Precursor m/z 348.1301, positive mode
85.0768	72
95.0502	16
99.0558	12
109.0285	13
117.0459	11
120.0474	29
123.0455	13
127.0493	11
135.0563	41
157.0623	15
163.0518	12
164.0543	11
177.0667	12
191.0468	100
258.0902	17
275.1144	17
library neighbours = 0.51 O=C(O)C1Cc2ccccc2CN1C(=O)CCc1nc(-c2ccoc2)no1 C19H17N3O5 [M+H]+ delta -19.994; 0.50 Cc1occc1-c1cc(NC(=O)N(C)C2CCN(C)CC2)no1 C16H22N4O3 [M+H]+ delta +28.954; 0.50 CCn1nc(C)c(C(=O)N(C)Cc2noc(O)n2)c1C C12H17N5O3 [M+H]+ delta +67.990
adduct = [M+H]+
formula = C15H17N5O5
smiles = Cc1occc1-c1cc(NC(=O)N2CCN(CC(N)=O)C(=O)C2)no1
instrument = Bruker timsTOF Pro 2
collision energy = 40 eV
ccs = 249.7
